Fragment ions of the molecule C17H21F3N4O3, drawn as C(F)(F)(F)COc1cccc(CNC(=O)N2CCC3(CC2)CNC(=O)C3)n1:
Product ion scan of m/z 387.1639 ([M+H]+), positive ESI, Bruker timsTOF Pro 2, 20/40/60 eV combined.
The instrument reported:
[79.0426,0.025],
[96.0815,0.041] = C6H10N+,
[107.0371,0.033],
[110.0972,0.022] = C7H12N+,
[113.0716,0.024] = C5H9N2O+,
[121.0529,0.052],
[127.0362,0.055],
[138.0918,0.023] = C8H12NO+,
[139.0872,0.035],
[155.1186,0.625] = C8H15N2O+,
[162.0534,0.045] = C7H7F3N+,
[181.0980,0.095],
[190.0482,0.953] = C8H7F3NO+,
[208.0588,0.058],
[233.0542,1.000] = C9H8F3N2O2+,
[387.1648,0.199] = C17H22F3N4O3+
CCS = 186.4
